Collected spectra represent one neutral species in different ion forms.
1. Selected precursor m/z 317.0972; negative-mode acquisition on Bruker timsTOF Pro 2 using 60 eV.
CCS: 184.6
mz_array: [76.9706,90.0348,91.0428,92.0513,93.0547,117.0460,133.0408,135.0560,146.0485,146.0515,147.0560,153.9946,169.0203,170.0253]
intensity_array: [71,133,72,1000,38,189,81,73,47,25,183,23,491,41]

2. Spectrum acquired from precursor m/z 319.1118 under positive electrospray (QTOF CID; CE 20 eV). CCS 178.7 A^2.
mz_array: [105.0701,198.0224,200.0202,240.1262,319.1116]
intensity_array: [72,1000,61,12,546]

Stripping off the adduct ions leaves 318.1045 from 317.0972 as [M-H]-, 318.1045 from 319.1118 as [M+H]+.
What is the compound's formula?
C16H18N2O3S
Peak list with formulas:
from the [M-H]- precursor, 169.0203 C7H7NO2S-; 147.0560 C8H7N2O-; 117.0460 C7H5N2-; 92.0513 C6H6N-; 90.0348 C6H4N-
Best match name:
4-methanesulfonamido-N-(2-phenylethyl)benzamide
Give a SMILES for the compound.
CS(=O)(=O)Nc1ccc(C(=O)NCCc2ccccc2)cc1
